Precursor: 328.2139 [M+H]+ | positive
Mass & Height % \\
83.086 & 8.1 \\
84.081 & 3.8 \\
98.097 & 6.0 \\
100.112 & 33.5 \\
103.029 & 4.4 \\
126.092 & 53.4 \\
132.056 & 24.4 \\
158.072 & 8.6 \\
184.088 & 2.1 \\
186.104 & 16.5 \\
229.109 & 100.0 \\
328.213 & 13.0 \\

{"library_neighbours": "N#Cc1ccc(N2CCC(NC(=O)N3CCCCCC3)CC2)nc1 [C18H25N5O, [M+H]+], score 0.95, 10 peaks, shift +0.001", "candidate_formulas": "C18H25N5O (+2.2 ppm), C12H27F2N5O3 (-4.8 ppm), C13H25F4N5 (+6.2 ppm), C12H30ClN5O3 (+8.9 ppm); 17 CHNOPSFCl formulas within 10 ppm", "formula": "C18H25N5O", "fragments": "229.109 C12H13N4O+, 186.104 C11H12N3+, 158.072 C9H8N3+, 132.056 C7H6N3+, 126.092 C7H12NO+, 100.112 C6H14N+, 98.097 C6H12N+, 83.086 C6H11+", "smiles": "CC1CCCN(C(=O)NC2CCN(c3ccc(C#N)cn3)CC2)C1", "instrument": "Bruker timsTOF Pro 2", "collision_energy": "20/40/60 eV combined", "ccs": "185.8"}
